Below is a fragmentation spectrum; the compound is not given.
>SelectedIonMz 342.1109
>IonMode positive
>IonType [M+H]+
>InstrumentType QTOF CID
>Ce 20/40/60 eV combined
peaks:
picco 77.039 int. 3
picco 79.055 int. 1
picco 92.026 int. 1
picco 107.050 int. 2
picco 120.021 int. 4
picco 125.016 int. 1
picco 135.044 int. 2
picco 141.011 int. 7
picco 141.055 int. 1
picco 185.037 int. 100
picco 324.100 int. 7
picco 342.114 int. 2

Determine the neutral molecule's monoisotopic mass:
341.1030
Determine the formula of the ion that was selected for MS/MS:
C16H21ClNO5+
Structurally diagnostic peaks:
107.050 = hydroxybenzyl, 77.039 = phenyl
What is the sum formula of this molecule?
C16H20ClNO5
Top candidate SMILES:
COc1cc(CNC(=O)C2CCC(C(=O)O)C2)cc(Cl)c1OC
So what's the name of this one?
rac-(1R,3S)-3-{[(3-chloro-4,5-dimethoxyphenyl)methyl]carbamoyl}cyclopentane-1-carboxylic acid
